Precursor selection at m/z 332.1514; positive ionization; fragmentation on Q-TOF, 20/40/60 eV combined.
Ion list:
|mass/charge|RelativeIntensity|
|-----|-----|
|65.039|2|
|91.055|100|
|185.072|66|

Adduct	[M+H]+
Neutral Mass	331.1433
Formula	C19H17N5O
Fragments	185.072 C11H9N2O+, 91.055 C7H7+
Smiles	CNc1ccc(C#N)cc1NC(=O)c1cnn(Cc2ccccc2)c1
Name	1-benzyl-N-[5-cyano-2-(methylamino)phenyl]-1H-pyrazole-4-carboxamide
